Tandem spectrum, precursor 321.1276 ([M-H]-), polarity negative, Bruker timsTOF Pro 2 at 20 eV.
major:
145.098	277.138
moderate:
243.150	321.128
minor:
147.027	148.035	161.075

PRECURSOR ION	C16H21N2O3S-
NEUTRAL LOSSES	CO2 (carbon dioxide) to 277.138
FORMULA	C16H22N2O3S
SMILES	c1cccc2c1CCSC2C(=O)N(CCN(C)C)CC(=O)O
NAME	2-[1-(3,4-dihydro-1H-2-benzothiopyran-1-yl)-N-[2-(dimethylamino)ethyl]formamido]acetic acid
